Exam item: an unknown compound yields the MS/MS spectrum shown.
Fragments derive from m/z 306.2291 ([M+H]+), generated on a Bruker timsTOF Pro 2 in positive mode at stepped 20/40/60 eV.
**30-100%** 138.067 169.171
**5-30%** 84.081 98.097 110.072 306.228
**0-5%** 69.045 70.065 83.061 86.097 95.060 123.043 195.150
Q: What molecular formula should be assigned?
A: C16H27N5O
Q: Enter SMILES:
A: Cc1cc(NC(=O)N2CCC(CN3CCCCC3)C2)nn1C
